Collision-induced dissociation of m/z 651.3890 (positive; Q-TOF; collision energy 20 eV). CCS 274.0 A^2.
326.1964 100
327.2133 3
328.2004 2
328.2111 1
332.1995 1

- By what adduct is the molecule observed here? [2M+H]+
- MONOISOTOPIC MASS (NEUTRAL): 325.1903
- Predicted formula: C18H23N5O
